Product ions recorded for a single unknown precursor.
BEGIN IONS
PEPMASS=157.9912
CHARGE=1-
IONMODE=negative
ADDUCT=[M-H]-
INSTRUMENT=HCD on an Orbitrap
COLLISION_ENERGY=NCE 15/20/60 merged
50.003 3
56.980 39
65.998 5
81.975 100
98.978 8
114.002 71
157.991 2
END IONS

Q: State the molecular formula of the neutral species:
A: C5H5NO3S
Q: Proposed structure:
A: COc1cc(C(=O)O)sn1
